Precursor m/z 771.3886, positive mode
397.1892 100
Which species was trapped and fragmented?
[2M+Na]+
Determine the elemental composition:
C24H26N2O2
Which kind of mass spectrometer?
Bruker timsTOF Pro 2
Which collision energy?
20 eV
CCS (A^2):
282.7
